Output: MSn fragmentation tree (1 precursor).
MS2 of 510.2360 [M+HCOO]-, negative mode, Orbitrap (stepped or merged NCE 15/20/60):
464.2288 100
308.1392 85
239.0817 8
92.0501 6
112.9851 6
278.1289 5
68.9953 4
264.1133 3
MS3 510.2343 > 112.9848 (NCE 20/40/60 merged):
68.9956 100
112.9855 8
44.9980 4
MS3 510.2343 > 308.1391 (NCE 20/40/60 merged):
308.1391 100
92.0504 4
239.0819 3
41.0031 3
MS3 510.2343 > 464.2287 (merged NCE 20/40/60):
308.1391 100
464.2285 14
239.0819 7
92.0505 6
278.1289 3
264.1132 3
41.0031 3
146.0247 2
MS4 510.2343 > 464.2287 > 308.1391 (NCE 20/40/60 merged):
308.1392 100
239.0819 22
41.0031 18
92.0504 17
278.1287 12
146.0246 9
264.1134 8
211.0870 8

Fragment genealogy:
C26H32N5O6- -(C8H14N2O4)-> C18H18N3O2-
C26H32N5O6- -(CH2O2)-> C25H30N5O4- -(C7H12N2O2)-> C18H18N3O2-
Q: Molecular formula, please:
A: C25H31N5O4
Q: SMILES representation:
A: N1(c2cccc(C=CC(=O)c3ccc(NC(=O)NCCN4CCOCC4)cc3)n2)CCOCC1
